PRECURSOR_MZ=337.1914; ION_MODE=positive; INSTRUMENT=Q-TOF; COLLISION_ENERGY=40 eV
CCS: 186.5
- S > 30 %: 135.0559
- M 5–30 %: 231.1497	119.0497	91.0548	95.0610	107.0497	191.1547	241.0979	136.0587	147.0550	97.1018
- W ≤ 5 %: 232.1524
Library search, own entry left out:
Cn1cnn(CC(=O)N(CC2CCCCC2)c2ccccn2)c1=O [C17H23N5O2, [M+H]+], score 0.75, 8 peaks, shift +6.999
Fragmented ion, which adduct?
[M+H]+
Which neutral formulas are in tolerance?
C13H26ClFN6O (+0.2 ppm), C21H24N2O2 (+1.0 ppm), C18H28ClF3 (+2.9 ppm), C13H29ClN6S (-6.5 ppm); 32 CHNOPSFCl formulas within 10 ppm
What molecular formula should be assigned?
C21H24N2O2
Q: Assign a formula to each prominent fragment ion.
231.1497 C14H19N2O+; 135.0559 C7H7N2O+; 119.0497 C8H7O+; 95.0610 C5H7N2+; 91.0548 C7H7+
Which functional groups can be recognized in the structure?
amide; benzene ring; pyridine
Deduced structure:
O=C(C1Cc2ccccc2O1)N(CC1CCCCC1)c1ccccn1
